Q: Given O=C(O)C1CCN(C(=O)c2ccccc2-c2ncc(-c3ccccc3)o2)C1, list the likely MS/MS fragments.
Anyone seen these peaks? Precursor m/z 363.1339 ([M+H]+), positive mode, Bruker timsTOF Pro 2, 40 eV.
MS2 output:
248.0712 | 1.00 "C16H10NO2+" / 221.0616 | 0.08 / 220.0762 | 0.04 "C15H10NO+" / 193.0653 | 0.04 /
105.0341 | 0.12 "C7H5O+" / 104.0264 | 0.06 "C7H4O+"
CCS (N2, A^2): 185.7
